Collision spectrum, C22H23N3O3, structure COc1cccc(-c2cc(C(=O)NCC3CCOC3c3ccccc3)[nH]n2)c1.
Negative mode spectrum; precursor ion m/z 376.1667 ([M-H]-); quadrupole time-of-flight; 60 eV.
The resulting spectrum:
89.0263	4
90.0342	4	C6H4N-
117.0221	18
118.0301	100
130.0535	15	C8H6N2-
131.0378	13
143.0250	81
157.0408	11	C9H5N2O-
158.0487	47	C9H6N2O-
173.0719	3	C10H9N2O-
